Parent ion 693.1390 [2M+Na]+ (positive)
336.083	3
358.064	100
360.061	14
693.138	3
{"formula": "C17H18ClNO2S", "instrument": "Bruker timsTOF Pro 2", "collision_energy": "stepped 20/40/60 eV", "ccs": "243.8"}
